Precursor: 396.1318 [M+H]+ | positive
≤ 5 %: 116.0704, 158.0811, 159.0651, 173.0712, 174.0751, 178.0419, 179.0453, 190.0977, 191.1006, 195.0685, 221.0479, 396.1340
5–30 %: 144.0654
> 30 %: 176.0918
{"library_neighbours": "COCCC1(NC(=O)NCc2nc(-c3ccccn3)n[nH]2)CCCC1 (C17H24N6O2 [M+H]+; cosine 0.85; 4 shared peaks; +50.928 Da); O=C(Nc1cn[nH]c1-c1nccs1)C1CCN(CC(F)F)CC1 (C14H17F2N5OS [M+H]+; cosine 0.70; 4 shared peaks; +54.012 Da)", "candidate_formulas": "C18H22ClN3O5 (-0.7 ppm), C16H18FN5O6 (+1.0 ppm), C9H21ClF3N9OS (+3.8 ppm), C14H23F2N5O2S2 (-4.0 ppm), C16H27ClNO6P (-4.9 ppm); 73 CHNOPSFCl formulas within 5 ppm", "formula": "C18H22ClN3O5", "fragments": "178.0419 C10H9ClN+; 176.0918 C7H14NO4+; 144.0654 C6H10NO3+", "rdbe": "9", "groups": "ester, methoxy, urea, benzene ring, indole, aryl chloride", "smiles": "COC(=O)CCC(NC(=O)NCCc1c[nH]c2ccc(Cl)cc12)C(=O)OC", "instrument": "Orbitrap ID-X", "collision_energy": "NCE 15"}
